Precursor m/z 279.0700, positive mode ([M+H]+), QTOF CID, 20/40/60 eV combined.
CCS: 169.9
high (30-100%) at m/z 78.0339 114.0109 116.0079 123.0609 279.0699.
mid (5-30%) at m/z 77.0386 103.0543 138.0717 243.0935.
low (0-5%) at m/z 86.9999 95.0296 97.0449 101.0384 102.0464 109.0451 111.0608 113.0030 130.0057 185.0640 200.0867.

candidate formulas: C14H12ClFN2O (+1.8 ppm), C11H10N4O5 (-8.6 ppm), C8H15N4O3PS (+8.9 ppm); 43 CHNOPSFCl formulas within 10 ppm
formula: C14H12ClFN2O
fragments: 243.0935 C14H12FN2O+; 138.0717 C8H9FN+; 123.0609 C8H8F+; 114.0109 C5H5ClN+; 111.0608 C7H8F+; 103.0543 C8H7+; 78.0339 C5H4N+; 77.0386 C6H5+
diagnostic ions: 109.0451 = fluorobenzyl; 77.0386 = phenyl
groups: amide, benzene ring, pyridine, aryl fluoride, aryl chloride
smiles: Cc1cc(CNC(=O)c2ccncc2Cl)ccc1F
